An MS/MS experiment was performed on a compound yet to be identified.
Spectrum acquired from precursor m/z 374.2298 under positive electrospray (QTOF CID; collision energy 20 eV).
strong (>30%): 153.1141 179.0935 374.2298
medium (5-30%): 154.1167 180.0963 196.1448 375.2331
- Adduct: [M+H]+
- Which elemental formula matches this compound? C18H27N7O2
- Structure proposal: Cc1cc(NC(=O)NC2CCOC2c2cnn(C(C)C)c2)c(N(C)C)nn1
